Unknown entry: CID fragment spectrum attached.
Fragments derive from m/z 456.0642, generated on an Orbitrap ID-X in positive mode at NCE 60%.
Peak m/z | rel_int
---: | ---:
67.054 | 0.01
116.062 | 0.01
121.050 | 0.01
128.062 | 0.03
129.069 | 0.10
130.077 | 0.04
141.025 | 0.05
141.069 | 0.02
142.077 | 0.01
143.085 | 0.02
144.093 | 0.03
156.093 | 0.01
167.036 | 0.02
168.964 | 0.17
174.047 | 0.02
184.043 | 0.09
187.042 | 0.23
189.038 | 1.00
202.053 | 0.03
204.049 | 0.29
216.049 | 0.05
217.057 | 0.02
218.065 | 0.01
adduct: [M+H]+
precursor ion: C18H18BrF3N5O+
formula: C18H17BrF3N5O
smiles: FC(F)(F)c1nnc2ccc(NCC3(c4cccc(Br)c4)CCOCC3)nn12
